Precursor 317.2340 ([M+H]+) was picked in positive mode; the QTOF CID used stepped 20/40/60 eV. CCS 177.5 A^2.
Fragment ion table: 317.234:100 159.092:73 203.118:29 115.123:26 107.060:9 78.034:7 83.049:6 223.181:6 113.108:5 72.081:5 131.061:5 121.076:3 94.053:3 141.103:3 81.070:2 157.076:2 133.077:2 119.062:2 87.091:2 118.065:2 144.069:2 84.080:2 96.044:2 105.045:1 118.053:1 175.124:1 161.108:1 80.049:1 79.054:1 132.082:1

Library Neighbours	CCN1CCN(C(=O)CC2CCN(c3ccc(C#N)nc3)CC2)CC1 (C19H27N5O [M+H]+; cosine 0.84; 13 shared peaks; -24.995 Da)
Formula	C18H28N4O
Fragments	223.181 C13H23N2O+; 203.118 C12H15N2O+; 159.092 C10H11N2+; 115.123 C6H15N2+; 113.108 C6H13N2+; 107.060 C6H7N2+; 83.049 C5H7O+; 78.034 C5H4N+
Smiles	CCN1CCN(C(=O)CC2CCN(c3ccccn3)CC2)CC1
